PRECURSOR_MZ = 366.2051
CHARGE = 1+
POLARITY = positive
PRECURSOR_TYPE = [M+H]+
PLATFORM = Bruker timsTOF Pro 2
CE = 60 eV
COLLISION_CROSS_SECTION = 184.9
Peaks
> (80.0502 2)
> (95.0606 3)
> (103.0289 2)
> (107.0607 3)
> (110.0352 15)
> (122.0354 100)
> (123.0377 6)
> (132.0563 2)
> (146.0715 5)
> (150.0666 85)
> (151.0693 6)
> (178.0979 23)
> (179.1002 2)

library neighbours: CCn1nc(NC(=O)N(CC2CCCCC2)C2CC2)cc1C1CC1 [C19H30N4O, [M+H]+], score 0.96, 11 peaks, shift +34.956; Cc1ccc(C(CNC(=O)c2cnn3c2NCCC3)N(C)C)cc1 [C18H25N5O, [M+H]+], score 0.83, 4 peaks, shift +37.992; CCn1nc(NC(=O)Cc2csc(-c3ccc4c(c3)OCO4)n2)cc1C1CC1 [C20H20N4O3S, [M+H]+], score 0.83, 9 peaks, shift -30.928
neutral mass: 365.1964
formula: C19H23N7O
precursor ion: C19H24N7O+
smiles: CCn1nc(NC(=O)N2CCN(c3ccc(C#N)cn3)CC2)cc1C1CC1
